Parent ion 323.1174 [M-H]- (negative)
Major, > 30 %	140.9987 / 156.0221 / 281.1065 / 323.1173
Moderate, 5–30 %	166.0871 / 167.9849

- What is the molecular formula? C16H21ClN2O3
- Characteristic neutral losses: C2H2O (ketene) to 281.1065
- Ring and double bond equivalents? 7
- Top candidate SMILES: COc1ccc(Cl)cc1NC(=O)C(NC(C)=O)C1CCCC1
- MS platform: Bruker timsTOF Pro 2
- Energy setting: 20 eV
- Collision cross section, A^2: 178.5
